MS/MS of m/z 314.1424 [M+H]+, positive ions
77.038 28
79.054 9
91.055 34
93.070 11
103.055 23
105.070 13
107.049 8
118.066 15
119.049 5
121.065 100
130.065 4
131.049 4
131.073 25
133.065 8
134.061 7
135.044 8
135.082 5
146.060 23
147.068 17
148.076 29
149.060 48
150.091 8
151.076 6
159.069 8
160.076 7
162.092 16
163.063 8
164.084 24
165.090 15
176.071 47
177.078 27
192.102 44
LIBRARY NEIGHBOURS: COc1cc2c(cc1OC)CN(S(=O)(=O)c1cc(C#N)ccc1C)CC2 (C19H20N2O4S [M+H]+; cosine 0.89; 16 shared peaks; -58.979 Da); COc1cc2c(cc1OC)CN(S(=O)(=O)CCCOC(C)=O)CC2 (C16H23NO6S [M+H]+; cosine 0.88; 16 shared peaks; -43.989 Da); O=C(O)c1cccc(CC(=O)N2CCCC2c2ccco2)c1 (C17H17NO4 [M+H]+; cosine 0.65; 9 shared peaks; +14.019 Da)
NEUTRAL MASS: 313.1348
FORMULA: C15H23NO4S
DIAGNOSTIC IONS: 121.065 = methoxybenzyl; 91.055 = benzyl/tropylium; 77.038 = phenyl
SMILES: CCCCS(=O)(=O)N1CCc2cc(OC)c(OC)cc2C1
INSTRUMENT: Bruker timsTOF Pro 2
COLLISION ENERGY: 60 eV
CCS: 175.8
